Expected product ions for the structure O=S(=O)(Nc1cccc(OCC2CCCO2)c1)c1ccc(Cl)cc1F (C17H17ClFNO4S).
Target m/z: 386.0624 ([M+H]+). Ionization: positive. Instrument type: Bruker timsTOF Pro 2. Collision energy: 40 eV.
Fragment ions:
65.038 101 C5H5+
67.053 165 C5H7+
81.034 144 C5H5O+
85.065 858 C5H9O+
108.044 394 C6H6NO+
109.052 999 C6H7NO+
146.060 104 C9H8NO+
148.074 102 C9H10NO+
CCS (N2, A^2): 188.8
